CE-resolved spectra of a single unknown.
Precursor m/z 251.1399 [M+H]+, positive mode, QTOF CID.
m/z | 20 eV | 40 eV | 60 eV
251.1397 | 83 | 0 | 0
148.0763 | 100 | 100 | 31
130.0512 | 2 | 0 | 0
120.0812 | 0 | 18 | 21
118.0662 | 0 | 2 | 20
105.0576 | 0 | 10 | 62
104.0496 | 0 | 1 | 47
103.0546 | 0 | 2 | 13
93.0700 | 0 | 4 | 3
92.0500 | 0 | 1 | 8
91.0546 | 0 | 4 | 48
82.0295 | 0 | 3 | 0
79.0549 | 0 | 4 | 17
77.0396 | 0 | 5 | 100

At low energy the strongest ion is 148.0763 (C9H10NO+), but at high energy 77.0396 (C6H5+) outgrows it.
Formula: C13H18N2O3
Smiles: C(=O)(c1ccc(N(C)C)cc1)N1CC(O)(CO)C1
